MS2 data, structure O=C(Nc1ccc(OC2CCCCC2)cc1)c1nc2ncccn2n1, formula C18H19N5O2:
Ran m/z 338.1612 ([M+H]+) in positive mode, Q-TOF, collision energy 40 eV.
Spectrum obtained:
Tall (> 30 %): m/z 147.031	238.073
Medium (5–30 %): m/z 108.045	109.053	121.051	136.040	256.084
Short (≤ 5 %): m/z 79.030	96.056	165.041	228.089
